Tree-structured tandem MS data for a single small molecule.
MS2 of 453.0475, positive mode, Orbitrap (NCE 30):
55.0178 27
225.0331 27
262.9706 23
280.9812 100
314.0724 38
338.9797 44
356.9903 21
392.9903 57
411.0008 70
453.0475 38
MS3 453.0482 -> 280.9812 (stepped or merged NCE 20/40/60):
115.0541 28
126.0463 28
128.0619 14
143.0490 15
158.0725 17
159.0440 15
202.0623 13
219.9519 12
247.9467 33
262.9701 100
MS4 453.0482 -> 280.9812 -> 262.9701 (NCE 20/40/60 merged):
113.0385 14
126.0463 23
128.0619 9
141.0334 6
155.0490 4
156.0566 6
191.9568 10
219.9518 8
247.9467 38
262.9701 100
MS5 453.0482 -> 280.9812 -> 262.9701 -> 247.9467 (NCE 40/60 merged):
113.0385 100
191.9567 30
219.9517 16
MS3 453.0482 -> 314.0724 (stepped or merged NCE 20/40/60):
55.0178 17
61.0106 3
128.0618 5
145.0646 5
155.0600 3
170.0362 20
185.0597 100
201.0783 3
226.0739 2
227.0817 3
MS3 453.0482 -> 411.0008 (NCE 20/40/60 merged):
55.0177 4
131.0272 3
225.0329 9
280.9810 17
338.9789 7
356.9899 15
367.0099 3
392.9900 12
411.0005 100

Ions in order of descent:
C19H22BrN2O4S+ -(C7H12N2OS)-> C12H10BrO3+ -(H2O)-> C12H8BrO2+ -(CH3)-> C11H5BrO2+
C19H22BrN2O4S+ -(C3H8BrO)-> C16H14N2O3S+
C19H22BrN2O4S+ -(C3H6)-> C16H16BrN2O4S+
Question: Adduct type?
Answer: [M+H]+
Question: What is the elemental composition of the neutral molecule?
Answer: C19H21BrN2O4S
Question: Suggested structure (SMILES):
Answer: C1(c2cc(Br)ccc2OC)C(C(=O)OC(C)C)=C(C)N=C2SCCC(=O)N21
